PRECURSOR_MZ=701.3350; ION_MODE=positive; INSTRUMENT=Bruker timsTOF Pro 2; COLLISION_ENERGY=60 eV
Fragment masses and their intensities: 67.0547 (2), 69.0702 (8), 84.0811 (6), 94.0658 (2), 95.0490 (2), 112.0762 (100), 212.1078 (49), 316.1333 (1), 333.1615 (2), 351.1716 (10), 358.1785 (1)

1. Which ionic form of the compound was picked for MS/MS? [2M+H]+
2. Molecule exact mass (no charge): 350.1630
3. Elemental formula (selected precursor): C42H45N4O6+
4. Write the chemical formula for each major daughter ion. 351.1716 C21H23N2O3+; 212.1078 C14H14NO+; 112.0762 C6H10NO+; 84.0811 C5H10N+; 69.0702 C5H9+
5. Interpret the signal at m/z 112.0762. C6H10NO+
6. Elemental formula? C21H22N2O3
7. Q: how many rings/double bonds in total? 12
8. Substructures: amide; lactam; benzene ring
9. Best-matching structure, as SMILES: O=C1CCCCC(C(=O)Nc2cccc(-c3ccc4c(c3)CCO4)c2)N1
